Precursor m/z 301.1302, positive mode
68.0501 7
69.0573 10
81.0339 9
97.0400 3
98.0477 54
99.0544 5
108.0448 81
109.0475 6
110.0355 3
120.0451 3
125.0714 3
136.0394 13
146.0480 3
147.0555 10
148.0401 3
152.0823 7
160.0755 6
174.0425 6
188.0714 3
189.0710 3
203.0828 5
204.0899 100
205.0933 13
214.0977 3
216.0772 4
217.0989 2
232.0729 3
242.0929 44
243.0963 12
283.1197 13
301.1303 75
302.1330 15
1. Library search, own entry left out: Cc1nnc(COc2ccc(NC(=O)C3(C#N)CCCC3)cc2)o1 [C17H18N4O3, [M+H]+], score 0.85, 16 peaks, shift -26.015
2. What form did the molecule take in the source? [M+H]+
3. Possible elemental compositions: C8H22ClN6O2P (-0.4 ppm), C10H19F3N4OS (-0.8 ppm), C15H16N4O3 (+2.3 ppm), C8H21FN6OS2 (+9.0 ppm); 37 CHNOPSFCl formulas within 10 ppm
4. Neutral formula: C15H16N4O3
5. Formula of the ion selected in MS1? C15H17N4O3+
6. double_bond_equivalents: 10
7. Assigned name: 2-cyano-2,2-dimethyl-N-{4-[(5-methyl-1,3,4-oxadiazol-2-yl)methoxy]phenyl}acetamide
8. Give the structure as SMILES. Cc1nnc(COc2ccc(NC(=O)C(C)(C)C#N)cc2)o1
9. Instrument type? Bruker timsTOF Pro 2
10. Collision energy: 20/40/60 eV combined
11. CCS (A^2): 167.5
